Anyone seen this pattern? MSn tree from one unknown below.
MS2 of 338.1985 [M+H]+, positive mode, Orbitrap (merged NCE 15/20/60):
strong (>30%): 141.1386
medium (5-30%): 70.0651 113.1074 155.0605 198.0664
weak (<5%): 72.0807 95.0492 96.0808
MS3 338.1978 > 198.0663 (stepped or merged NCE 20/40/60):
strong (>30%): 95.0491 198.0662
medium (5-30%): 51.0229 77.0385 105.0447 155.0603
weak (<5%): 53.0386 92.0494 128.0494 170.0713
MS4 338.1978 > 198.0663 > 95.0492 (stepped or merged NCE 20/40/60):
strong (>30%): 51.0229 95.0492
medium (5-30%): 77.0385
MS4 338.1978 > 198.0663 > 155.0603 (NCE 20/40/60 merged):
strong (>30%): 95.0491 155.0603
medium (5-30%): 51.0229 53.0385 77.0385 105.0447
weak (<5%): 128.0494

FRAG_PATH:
C19H24N5O+ -(C8H16N2)-> C11H8N3O+ -(CHNO)-> C10H7N2+
1. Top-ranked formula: C19H23N5O
2. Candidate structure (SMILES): O=C(Nc1ccc(-c2ccccc2)nn1)N1CCC(N2CCCC2)C1
